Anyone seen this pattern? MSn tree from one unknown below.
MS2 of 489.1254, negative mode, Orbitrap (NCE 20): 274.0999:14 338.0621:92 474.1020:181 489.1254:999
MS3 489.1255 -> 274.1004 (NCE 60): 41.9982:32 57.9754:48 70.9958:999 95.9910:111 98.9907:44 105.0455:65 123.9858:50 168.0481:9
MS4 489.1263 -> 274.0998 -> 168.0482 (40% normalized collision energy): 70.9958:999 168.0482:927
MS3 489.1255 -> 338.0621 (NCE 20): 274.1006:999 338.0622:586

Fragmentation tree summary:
C22H25N4O5S2- -(C8H9NO4S)-> C14H16N3OS-
Which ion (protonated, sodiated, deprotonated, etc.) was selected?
[M-H]-
Best-fit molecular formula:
C22H26N4O5S2
Structural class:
Benzenoids > Benzene and substituted derivatives > Sulfanilides
Report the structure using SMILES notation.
C1CCN(C(=O)c2sc(-c3cc(S(=O)(=O)Nc4ccc(OC)cc4OC)cn3C)nc2C)C1
